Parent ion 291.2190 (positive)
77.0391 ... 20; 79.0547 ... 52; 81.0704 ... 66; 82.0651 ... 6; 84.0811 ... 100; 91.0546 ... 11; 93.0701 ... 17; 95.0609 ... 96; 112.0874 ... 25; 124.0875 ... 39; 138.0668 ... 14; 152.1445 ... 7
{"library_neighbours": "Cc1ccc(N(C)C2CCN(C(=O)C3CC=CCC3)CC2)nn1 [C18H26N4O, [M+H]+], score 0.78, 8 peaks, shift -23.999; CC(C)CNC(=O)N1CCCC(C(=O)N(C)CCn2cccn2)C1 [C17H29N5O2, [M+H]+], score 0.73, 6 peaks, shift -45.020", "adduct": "[M+H]+", "formula": "C16H26N4O", "rdbe": "6", "groups": "amide; tertiary amine; pyrrolidine; pyrazole", "smiles": "Cc1n[nH]c(C)c1NC(=O)CN1CCCC1C1CCCC1", "instrument": "Bruker timsTOF Pro 2", "collision_energy": "60 eV", "ccs": "173.3"}
